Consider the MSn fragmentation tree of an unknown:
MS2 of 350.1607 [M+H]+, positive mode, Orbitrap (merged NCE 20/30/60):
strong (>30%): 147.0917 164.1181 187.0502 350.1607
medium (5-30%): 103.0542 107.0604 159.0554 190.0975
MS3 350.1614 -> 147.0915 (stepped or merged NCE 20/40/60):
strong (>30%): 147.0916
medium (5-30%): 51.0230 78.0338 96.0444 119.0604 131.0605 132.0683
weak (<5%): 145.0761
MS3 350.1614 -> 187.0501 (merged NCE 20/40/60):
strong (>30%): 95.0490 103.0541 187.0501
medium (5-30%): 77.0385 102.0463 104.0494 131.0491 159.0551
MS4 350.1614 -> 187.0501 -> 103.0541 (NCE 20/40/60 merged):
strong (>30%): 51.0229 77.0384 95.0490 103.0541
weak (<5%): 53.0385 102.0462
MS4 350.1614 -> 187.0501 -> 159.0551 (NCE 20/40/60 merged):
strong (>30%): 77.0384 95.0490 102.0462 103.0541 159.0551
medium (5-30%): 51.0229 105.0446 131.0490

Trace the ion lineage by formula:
C19H20N5O2+ -(C10H9N3O2)-> C9H11N2+
C19H20N5O2+ -(C9H13N3)-> C10H7N2O2+ -(CO)-> C9H7N2O+
FORMULA	C19H19N5O2
SMILES	O=C(Cc1n[nH]c(=O)c2ccccc12)NC1CCN(c2ccccn2)C1
